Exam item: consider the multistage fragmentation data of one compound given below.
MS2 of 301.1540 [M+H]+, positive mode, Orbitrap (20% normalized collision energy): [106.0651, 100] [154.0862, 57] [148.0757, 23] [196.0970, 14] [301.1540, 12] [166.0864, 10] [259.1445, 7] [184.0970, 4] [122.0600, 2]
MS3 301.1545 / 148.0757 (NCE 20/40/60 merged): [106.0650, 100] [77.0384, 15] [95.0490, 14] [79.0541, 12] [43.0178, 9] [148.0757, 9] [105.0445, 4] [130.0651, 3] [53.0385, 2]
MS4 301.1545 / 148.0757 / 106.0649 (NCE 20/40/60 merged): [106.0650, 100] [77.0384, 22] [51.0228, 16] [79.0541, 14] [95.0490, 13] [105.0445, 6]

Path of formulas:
C17H21N2O3+, minus C8H11NO2 gives C9H10NO+, minus C2H2O gives C7H8N+
- Chemical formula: C17H20N2O3
- Annotated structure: CC(=O)N(CN1C(=O)C2CCCCC2C1=O)c1ccccc1
